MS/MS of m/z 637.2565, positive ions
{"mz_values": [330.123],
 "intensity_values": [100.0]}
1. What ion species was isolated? [2M+Na]+
2. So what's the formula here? C15H18FN3O3
3. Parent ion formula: C30H36F2N6NaO6+
4. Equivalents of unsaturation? 8
5. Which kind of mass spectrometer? Bruker timsTOF Pro 2
6. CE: 20 eV
7. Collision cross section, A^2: 255.8
